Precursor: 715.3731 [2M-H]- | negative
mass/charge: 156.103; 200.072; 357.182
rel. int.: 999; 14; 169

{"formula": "C20H26N2O4", "fragments": "357.182 C20H25N2O4-, 156.103 C8H14NO2-", "smiles": "O=C(O)CCC1CCCN(C(=O)Cc2ccc(N3CCCC3=O)cc2)C1", "instrument": "Bruker timsTOF Pro 2", "collision_energy": "60 eV", "ccs": "255.3"}
